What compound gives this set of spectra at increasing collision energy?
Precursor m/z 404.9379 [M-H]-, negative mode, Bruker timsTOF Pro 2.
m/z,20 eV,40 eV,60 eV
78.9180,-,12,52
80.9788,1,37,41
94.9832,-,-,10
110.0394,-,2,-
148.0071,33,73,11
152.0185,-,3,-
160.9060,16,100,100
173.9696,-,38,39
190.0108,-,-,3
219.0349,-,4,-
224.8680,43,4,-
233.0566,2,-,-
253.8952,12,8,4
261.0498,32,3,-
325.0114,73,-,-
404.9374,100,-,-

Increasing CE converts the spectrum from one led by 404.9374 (C13H11BrFN2O3S2-) to one led by 160.9060 (C4H2BrS-).
fragments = 325.0114 C13H10FN2O3S2-; 253.8952 C5H5BrNO2S2-; 224.8680 C4H2BrO2S2-; 160.9060 C4H2BrS-; 80.9788 C4HS-; 78.9180 Br-
formula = C13H12BrFN2O3S2
smiles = CN(CC(=O)Nc1cccc(F)c1)S(=O)(=O)c1ccc(Br)s1
name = N-(3-fluorophenyl)-2-(N-methyl-5-bromothiophene-2-sulfonamido)acetamide
